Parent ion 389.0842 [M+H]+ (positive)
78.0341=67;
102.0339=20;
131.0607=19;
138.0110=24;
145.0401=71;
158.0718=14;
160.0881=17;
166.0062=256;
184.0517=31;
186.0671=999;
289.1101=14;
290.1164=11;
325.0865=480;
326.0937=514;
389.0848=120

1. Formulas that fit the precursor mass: C11H17FN2O12 (+1.0 ppm), C18H17ClN4O2S (+2.2 ppm), C10H22Cl2N8S2 (-4.3 ppm), C20H20O4S2 (-8.7 ppm), C11H21F4O6PS (+9.4 ppm); 199 CHNOPSFCl formulas within 10 ppm
2. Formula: C18H17ClN4O2S
3. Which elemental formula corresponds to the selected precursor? C18H18ClN4O2S+
4. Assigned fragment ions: 325.0865 C17H14ClN4O+, 166.0062 C8H5ClNO+, 78.0341 C5H4N+
5. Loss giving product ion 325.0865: CH4OS
6. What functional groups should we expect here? amide, benzene ring, pyridine, pyrazole, aryl chloride
7. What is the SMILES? Cc1c(C(=O)Nc2ccc(Cl)c(CS(C)=O)c2)cnn1-c1ccccn1
8. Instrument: Bruker timsTOF Pro 2
9. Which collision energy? 20/40/60 eV combined
10. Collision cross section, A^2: 181.5
